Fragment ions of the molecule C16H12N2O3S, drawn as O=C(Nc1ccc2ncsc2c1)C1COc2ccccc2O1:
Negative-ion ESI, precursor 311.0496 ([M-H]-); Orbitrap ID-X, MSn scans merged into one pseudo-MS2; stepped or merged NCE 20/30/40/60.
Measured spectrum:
**>30%** 93.035 [C6H5O-] / 149.024 [C8H5O3-] / 121.029 [C7H5O2-]
**5-30%** 41.003 [C2HO-] / 311.050 [C16H11N2O3S-] / 65.040 [C5H5-] / 108.022 [C6H4O2-] / 109.029 [C6H5O2-]
